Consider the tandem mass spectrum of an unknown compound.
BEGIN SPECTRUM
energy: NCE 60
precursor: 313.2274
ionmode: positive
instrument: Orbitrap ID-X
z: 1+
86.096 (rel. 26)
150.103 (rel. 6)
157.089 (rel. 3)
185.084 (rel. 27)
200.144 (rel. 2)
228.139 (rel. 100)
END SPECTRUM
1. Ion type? [M+H]+
2. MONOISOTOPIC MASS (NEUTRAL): 312.2202
3. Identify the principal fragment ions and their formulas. 228.139 C15H18NO+, 185.084 C12H11NO+, 86.096 C5H12N+
4. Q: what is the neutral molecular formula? C20H28N2O
5. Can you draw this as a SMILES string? CCCCc1ccc2[nH]c(C)c(CN3CCCCC3)c(=O)c2c1
